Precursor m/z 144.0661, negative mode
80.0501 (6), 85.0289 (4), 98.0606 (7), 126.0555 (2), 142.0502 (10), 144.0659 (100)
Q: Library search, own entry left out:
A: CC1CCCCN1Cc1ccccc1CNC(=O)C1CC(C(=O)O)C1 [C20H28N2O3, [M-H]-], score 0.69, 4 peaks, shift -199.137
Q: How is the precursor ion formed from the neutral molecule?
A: [M-H]-
Q: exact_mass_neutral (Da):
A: 145.0739
Q: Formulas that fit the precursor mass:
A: C6H11NO3 (-3.6 ppm)
Q: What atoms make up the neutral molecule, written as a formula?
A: C6H11NO3
Q: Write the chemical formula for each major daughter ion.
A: 98.0606 C5H8NO-, 85.0289 C4H5O2-, 80.0501 C5H6N-
Q: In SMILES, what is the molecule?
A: CC1(C(=O)O)CC(O)CN1
Q: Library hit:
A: 4-Hydroxy-2-methylpyrrolidine-2-carboxylic acid
Q: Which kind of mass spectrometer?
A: Orbitrap ID-X, MSn scans merged into one pseudo-MS2
Q: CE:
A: merged NCE 20/30/40/60
